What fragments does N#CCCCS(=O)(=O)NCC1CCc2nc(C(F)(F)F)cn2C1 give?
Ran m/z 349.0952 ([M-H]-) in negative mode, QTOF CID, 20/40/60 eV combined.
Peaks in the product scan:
strong (>30%): 349.0946
medium (5-30%): 148.0251 189.0641 218.0907 282.0527
weak (<5%): 64.9704 93.0007 296.0680
Ion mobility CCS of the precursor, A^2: 187.7
